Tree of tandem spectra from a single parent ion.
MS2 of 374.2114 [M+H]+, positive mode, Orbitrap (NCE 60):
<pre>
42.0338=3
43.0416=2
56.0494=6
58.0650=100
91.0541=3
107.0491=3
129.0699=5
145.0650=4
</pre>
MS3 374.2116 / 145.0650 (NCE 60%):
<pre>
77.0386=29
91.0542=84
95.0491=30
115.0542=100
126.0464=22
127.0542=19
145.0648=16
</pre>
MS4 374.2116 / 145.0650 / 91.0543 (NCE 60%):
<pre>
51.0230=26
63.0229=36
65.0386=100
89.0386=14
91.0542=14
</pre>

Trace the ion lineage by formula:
C25H28NO2+, minus C15H19NO gives C10H9O+, minus C3H2O gives C7H7+
- State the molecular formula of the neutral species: C25H27NO2
- Natural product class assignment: Shikimates and Phenylpropanoids; Flavonoids
- Name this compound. Endoxifen
- Annotated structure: CCC(=C(c1ccc(O)cc1)c1ccc(OCCNC)cc1)c1ccccc1
